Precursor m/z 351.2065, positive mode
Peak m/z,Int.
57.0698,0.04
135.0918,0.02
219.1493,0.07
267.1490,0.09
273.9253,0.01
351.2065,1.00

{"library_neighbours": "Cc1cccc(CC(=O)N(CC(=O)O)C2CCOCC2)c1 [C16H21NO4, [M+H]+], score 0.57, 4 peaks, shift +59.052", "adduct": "[M+H]+", "neutral_mass": "350.1994", "formula": "C22H26N2O2", "precursor_ion": "C22H27N2O2+", "rdbe": "11", "groups": "amide; benzene ring", "smiles": "c12ccc(NC(=O)Cc3cccc(C)c3)cc1N(C(=O)C(C)(C)C)CC2", "instrument": "Orbitrap ID-X", "collision_energy": "NCE 20"}
